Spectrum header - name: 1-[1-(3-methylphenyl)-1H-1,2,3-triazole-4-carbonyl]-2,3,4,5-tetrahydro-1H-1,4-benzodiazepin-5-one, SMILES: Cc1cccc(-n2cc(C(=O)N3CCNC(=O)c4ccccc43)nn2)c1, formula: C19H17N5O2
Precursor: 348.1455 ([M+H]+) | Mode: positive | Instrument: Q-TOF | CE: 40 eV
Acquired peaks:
strong (>30%): 91.0552 118.0657 130.0658 132.0816 146.0615 158.0608 203.0823 233.1084
CCS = 181.3
